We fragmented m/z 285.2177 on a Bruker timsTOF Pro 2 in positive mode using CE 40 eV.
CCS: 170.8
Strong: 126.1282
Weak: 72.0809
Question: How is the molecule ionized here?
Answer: [M+H]+
Question: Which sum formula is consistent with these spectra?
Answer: C15H28N2O3
Question: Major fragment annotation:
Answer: 126.1282 C8H16N+; 72.0809 C4H10N+
Question: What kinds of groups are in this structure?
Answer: carboxylic acid; amide; tertiary amine
Question: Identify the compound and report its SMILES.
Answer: C1CCCCN(C(C)C(=O)NC(C(=O)O)C(C)CC)C1
Question: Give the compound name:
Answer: (2S,3S)-2-[2-(azepan-1-yl)propanamido]-3-methylpentanoic acid
